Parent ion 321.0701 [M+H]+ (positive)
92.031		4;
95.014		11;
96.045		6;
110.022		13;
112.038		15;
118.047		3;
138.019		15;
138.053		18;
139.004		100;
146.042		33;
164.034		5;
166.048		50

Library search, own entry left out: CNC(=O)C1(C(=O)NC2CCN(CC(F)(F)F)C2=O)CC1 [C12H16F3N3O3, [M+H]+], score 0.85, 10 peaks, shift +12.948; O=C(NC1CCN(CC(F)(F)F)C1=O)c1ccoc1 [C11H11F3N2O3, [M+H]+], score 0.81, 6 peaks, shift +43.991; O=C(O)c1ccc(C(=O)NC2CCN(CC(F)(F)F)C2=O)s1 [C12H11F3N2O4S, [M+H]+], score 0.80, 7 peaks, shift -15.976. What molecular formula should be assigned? C12H11F3N2O5. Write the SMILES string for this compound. O=C(O)c1ccc(C(=O)NC2CCN(CC(F)(F)F)C2=O)o1. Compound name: 5-{[2-oxo-1-(2,2,2-trifluoroethyl)pyrrolidin-3-yl]carbamoyl}furan-2-carboxylic acid. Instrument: Bruker timsTOF Pro 2. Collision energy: 40 eV. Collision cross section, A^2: 167.3.
